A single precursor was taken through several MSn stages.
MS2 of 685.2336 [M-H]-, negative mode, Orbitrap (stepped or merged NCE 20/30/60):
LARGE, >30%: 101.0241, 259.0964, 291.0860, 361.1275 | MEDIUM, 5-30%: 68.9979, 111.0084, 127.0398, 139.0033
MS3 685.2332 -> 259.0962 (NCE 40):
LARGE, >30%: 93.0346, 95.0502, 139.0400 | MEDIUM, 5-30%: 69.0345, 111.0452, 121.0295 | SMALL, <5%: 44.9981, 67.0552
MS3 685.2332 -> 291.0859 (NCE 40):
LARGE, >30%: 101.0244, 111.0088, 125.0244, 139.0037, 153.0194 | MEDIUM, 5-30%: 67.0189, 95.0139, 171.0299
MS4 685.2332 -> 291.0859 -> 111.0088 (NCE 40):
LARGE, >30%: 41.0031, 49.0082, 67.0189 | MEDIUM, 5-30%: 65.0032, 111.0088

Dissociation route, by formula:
C31H41O17- -(C16H26O13)-> C15H15O4-
C31H41O17- -(C16H26O11)-> C15H15O6- -(C10H12O3)-> C5H3O3-
1. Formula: C31H42O17
2. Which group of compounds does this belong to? Terpene glycosides
3. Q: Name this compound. Excelside b
4. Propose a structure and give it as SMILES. CC=C1C(OC2OC(COC3OC(CO)C(O)C(O)C3O)C(O)C(O)C2O)OC=C(C(=O)OC)C1CC(=O)OCCc1ccc(O)cc1
